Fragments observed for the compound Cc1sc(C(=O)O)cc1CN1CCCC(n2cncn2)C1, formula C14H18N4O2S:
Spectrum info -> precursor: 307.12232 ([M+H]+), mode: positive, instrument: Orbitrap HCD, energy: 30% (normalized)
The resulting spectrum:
>30% | 155.01596; 84.08067
5-30% | 238.08963
